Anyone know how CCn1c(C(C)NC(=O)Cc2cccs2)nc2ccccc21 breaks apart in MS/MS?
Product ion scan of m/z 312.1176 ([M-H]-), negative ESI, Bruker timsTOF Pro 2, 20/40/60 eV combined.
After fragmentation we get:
97.0119 999
312.1166 928
117.0469 365
160.0885 291
96.0031 209
284.0872 81
233.1160 35
145.0769 34
